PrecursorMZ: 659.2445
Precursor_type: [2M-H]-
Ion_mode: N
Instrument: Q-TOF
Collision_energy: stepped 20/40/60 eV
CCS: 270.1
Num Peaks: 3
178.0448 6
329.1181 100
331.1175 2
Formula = C15H18N6OS
Smiles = CCc1cc2c(N3CCC(c4nc(=O)[nH][nH]4)CC3)ncnc2s1
